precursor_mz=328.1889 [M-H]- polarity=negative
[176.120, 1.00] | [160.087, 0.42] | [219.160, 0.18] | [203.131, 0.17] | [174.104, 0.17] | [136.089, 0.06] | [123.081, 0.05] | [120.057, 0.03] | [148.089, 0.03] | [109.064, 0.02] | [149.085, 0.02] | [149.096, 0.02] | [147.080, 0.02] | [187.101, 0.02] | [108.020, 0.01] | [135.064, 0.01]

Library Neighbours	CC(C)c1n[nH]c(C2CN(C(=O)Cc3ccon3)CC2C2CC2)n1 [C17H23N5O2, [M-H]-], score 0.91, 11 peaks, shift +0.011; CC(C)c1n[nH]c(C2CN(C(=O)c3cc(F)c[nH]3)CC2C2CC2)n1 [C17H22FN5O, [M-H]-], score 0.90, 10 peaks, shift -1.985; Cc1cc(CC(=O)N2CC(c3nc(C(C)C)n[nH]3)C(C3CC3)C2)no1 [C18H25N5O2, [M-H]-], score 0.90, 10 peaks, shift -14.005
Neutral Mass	329.1964
Formula	C16H23N7O
Fragments	219.160 C12H19N4-; 176.120 C10H14N3-; 160.087 C9H10N3-
Rdbe	9
Smiles	CC(C)c1n[nH]c(C2CN(C(=O)Cn3nccn3)CC2C2CC2)n1
Instrument	Bruker timsTOF Pro 2
Collision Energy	60 eV
Ccs	197.2
